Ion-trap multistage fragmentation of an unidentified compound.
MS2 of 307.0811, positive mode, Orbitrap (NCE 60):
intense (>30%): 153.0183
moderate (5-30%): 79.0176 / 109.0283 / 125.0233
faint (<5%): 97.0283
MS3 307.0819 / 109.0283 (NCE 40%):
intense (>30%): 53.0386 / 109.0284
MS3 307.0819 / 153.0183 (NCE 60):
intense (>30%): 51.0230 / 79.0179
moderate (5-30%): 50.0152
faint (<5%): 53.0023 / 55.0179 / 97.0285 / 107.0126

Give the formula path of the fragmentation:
C15H15O7+, minus C9H10O5 gives C6H5O2+
C15H15O7+, minus C8H10O3 gives C7H5O4+
- Which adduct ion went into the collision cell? [M+H]+
- Elemental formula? C15H14O7
- Structure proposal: CCOC(=O)c1ccc(CC(=O)c2ccc(O)c(O)c2O)o1
